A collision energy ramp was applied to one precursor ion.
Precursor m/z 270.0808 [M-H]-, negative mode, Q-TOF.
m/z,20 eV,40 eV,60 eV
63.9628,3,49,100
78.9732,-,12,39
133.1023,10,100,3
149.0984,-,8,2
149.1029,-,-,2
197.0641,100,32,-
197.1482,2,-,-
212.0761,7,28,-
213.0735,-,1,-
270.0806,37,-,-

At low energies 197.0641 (C10H13O2S-) dominates the spectrum; 63.9628 (O2S-) does so at high energies.
Formula: C12H17NO4S
Name: 2-(2,3,5,6-tetramethylbenzenesulfonamido)acetic acid
Smiles: Cc1cc(C)c(C)c(S(=O)(=O)NCC(=O)O)c1C
